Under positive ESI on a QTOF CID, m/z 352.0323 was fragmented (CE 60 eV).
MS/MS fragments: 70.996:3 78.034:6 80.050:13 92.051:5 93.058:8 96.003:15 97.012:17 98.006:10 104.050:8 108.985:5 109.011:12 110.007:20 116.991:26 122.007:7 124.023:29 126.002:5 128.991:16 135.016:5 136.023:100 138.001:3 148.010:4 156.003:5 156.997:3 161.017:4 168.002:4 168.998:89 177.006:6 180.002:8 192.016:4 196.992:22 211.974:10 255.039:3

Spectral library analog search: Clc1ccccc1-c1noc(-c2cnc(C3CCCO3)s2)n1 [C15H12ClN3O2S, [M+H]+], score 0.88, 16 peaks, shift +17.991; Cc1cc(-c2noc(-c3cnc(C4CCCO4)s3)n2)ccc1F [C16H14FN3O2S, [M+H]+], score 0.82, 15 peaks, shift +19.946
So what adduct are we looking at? [M+H]+
What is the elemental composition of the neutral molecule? C15H11ClFN3O2S
Count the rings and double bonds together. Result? 11
What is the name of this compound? 3-(2-chloro-4-fluorophenyl)-5-[2-(oxolan-2-yl)-1,3-thiazol-5-yl]-1,2,4-oxadiazole
What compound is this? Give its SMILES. Fc1ccc(-c2noc(-c3cnc(C4CCCO4)s3)n2)c(Cl)c1
